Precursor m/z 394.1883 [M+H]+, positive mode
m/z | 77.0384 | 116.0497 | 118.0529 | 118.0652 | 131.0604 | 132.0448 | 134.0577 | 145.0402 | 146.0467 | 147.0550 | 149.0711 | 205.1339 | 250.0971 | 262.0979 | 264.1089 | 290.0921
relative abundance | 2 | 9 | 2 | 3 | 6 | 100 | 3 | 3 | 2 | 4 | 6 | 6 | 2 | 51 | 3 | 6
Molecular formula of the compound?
C21H23N5O3
Peak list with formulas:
290.0921 C17H12N3O2+, 262.0979 C16H12N3O+, 149.0711 C8H9N2O+, 147.0550 C8H7N2O+, 132.0448 C8H6NO+, 131.0604 C8H7N2+, 118.0652 C8H8N+, 116.0497 C8H6N+
Diagnostic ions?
77.0384 = phenyl
Structure, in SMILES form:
NC(=O)c1ccccc1NCc1nc(-c2cccc(CN3CCOCC3)c2)no1
Instrument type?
Bruker timsTOF Pro 2
Collision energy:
40 eV
Collision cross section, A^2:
187.1
